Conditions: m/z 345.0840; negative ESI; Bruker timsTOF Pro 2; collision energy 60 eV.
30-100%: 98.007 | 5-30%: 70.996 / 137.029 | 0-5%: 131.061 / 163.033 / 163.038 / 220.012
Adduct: [M-H]-
Neutral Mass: 346.0922
Formula: C16H18N4OS2
Fragments: 137.029 C7H7NS-, 131.061 C8H7N2-, 98.007 C4H4NS-
Smiles: Cc1csc(Sc2ccc(NC(=O)N(C)CCC#N)c(C)c2)n1
Name: 3-(2-cyanoethyl)-3-methyl-1-{2-methyl-4-[(4-methyl-1,3-thiazol-2-yl)sulfanyl]phenyl}urea
